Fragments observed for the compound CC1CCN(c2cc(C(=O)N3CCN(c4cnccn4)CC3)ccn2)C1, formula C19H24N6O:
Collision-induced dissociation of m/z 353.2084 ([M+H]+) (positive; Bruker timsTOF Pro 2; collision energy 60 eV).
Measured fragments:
strong (above 30% of base peak): 134.0972 133.0405 [C7H5N2O+] 78.0341 [C5H4N+] | medium (5-30%): 176.0827 [C9H10N3O+] 162.1154 [C10H14N2+] 161.1082 [C10H13N2+] 159.0925 [C10H11N2+] 148.0873 [C8H10N3+] 146.0835 [C9H10N2+] 144.0811 [C10H10N+] 133.0786 [C8H9N2+] 132.0813 [C9H10N+] 120.0731 119.0611 [C7H7N2+] 118.0655 [C8H8N+] 107.0611 [C6H7N2+] 105.0455 [C6H5N2+] 84.0810 [C5H10N+] 80.0497 [C5H6N+]
